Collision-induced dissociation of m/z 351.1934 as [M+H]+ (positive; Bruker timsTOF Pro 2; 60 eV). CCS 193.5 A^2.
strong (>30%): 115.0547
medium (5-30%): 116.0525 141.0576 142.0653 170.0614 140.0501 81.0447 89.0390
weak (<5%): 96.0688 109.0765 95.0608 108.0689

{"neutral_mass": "350.1855", "precursor_ion": "C19H23N6O+", "fragments": "142.0653 C10H8N+; 141.0576 C10H7N+; 115.0547 C9H7+", "formula": "C19H22N6O", "rdbe": "12", "groups": "amide; tertiary amine; nitrile; benzene ring; pyrrolidine", "smiles": "CN(C)C1CN(C(=O)c2ccc(C3(C#N)CC3)cc2)CC1n1ccnn1"}
